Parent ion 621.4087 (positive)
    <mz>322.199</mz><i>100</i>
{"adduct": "[2M+Na]+", "formula": "C16H29NO4", "precursor_ion": "C32H58N2NaO8+", "fragments": "322.199 C16H29NNaO4+", "instrument": "Bruker timsTOF Pro 2", "collision_energy": "40 eV", "ccs": "258.5"}
